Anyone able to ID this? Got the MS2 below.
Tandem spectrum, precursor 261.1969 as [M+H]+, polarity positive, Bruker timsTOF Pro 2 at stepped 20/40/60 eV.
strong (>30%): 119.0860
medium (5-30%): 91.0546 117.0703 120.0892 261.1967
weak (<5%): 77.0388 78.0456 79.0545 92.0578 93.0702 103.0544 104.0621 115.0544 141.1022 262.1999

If [M+H]+ is correct, the neutral compound is 261.1969 - 1.0073 = 260.1896 Da.
5 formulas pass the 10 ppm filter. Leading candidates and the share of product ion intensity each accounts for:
C13H25FN2O2 -1.5 ppm, 8%
C16H24N2O +2.9 ppm, 89%
C9H21FN8 +8.8 ppm, 5%
C16H24N2O (+2.9 ppm, RDBE 6) gives the best fit to the product ions.
What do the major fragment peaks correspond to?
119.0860 C9H11+, loss of C7H14N2O
117.0703 C9H9+, loss of C7H16N2O
104.0621 C8H8+, loss of C8H17N2O
103.0544 C8H7+, loss of C8H18N2O
91.0546 C7H7+, loss of C9H18N2O; benzyl/tropylium
77.0388 C6H5+, loss of C10H20N2O; phenyl
Annotated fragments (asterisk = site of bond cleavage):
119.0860 *Cc1c(C)cccc1C
117.0703 *Cc1c(C)cccc1C
104.0621 *c1c(C)cccc1C
103.0544 *c1c(C)cccc1C
With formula C16H24N2O, the structure that explains the spectrum is c1cc(C)c(CNC2CCCCC2C(N)=O)c(C)c1.
